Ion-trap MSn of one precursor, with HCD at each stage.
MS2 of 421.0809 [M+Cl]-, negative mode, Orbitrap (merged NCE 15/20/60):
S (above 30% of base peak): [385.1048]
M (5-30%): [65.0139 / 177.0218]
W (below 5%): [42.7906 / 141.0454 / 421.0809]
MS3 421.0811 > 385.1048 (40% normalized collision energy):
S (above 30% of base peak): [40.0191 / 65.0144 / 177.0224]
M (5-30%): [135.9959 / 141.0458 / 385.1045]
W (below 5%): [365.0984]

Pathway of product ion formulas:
C17H18Cl2F3N4O- -(ClH)-> C17H17ClF3N4O-
formula: C17H18ClF3N4O
smiles: O=C(NCC1CCN(CC(F)(F)F)C1)c1cc(-c2ccccc2Cl)n[nH]1
